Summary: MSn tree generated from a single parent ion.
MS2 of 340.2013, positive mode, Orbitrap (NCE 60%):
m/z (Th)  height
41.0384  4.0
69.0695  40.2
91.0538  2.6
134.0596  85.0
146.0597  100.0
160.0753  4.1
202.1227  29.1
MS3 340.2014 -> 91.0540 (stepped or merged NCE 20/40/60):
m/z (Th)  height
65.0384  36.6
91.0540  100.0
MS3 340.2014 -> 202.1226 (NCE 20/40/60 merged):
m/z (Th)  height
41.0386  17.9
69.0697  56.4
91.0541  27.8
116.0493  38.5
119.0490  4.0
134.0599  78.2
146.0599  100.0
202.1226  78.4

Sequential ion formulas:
C20H26N3O2+ -(C13H19N3O2)-> C7H7+
C20H26N3O2+ -(C7H10N2O)-> C13H16NO+
- What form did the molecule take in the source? [M+H]+
- What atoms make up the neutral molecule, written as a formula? C20H25N3O2
- Best-matching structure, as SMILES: CCC(C)C(C(=O)NCCn1cccc1)N1Cc2ccccc2C1=O
- Which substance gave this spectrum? 3-methyl-2-(1-oxo-1,3-dihydro-2H-isoindol-2-yl)-N-[2-(1H-pyrrol-1-yl)ethyl]pentanamide
